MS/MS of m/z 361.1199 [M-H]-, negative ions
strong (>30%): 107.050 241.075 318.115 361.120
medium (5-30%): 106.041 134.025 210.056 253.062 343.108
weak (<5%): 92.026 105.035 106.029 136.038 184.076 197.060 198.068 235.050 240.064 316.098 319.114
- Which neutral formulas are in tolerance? C21H18N2O4 (+1.4 ppm), C8H24Cl2N10S (-3.2 ppm), C14H29ClFO3PS (+6.7 ppm), C13H20ClF5N4 (-6.9 ppm); 110 CHNOPSFCl formulas within 10 ppm
- What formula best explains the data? C21H18N2O4
- SMILES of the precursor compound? Cc1ccc(O)cc1C(=O)Nc1ccc(Oc2cccc(C(N)=O)c2)cc1
- Instrument: Bruker timsTOF Pro 2
- Collision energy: 40 eV
- Collision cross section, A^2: 180.6
